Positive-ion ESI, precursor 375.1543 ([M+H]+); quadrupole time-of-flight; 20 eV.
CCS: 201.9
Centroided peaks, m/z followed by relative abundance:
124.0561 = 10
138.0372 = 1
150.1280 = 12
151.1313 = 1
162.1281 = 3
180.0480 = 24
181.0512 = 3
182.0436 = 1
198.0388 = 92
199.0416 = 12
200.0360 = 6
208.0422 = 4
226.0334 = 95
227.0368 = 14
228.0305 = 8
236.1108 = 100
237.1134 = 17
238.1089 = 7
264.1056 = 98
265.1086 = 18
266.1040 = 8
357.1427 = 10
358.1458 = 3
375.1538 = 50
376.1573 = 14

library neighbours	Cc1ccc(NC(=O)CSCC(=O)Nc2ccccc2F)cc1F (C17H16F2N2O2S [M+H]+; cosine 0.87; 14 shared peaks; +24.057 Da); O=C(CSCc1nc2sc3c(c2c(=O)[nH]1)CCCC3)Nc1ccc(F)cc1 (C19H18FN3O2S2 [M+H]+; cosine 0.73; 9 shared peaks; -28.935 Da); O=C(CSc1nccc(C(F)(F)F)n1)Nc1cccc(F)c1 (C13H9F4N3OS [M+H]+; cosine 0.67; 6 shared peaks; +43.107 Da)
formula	C20H23FN2O2S
fragments	264.1056 C14H18NO2S+; 236.1108 C13H18NOS+; 226.0334 C10H9FNO2S+
smiles	CC(C)(C)c1ccc(NC(=O)CSCC(=O)Nc2ccc(F)cc2)cc1
